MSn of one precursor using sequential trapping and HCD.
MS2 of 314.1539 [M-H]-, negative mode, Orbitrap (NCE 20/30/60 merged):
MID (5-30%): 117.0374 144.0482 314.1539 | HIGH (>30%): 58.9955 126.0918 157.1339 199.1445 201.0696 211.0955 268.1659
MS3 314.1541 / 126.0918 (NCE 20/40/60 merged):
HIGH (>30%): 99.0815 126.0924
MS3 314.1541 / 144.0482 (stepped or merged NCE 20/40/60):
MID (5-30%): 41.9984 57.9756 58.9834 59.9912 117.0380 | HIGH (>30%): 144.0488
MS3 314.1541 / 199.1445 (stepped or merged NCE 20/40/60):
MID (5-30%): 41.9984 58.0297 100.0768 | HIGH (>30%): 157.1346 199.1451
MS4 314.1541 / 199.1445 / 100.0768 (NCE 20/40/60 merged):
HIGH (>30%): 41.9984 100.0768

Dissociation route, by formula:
C14H24N3O3S-, minus C7H12N2O2S gives C7H12NO-
C14H24N3O3S-, minus C8H14N2O2 gives C6H10NOS-
C14H24N3O3S-, minus C4H5NOS gives C10H19N2O2-, minus C5H9NO gives C5H10NO-
1. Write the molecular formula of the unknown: C14H25N3O3S
2. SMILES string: CC(=O)NCCCNC(=O)C1CSCN1C(=O)C(C)(C)C
